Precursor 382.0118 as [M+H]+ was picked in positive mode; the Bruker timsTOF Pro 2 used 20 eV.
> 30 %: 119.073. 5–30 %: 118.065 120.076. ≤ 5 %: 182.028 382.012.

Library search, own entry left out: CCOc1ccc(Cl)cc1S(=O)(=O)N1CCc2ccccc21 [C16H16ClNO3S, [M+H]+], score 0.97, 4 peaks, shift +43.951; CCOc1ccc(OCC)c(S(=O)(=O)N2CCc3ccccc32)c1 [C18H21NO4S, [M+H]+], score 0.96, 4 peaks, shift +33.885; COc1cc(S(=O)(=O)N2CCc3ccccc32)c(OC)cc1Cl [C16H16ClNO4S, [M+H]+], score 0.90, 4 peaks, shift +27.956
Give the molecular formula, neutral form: C16H16BrNO3S
Which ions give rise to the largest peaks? 119.073 C8H9N+; 118.065 C8H8N+
Proposed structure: CCOc1ccc(Br)cc1S(=O)(=O)N1CCc2ccccc21
What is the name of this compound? 1-(5-bromo-2-ethoxybenzenesulfonyl)-2,3-dihydro-1H-indole
